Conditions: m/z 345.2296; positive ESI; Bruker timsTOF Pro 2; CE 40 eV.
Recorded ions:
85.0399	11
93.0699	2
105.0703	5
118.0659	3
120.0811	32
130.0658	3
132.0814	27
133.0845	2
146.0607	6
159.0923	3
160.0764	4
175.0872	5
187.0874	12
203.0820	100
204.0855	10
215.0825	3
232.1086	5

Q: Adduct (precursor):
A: [M+H]+
Q: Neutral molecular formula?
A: C19H28N4O2
Q: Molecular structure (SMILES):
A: CN(Cc1ccccc1CNC(=O)C1CNC(=O)N1)C1CCCCC1
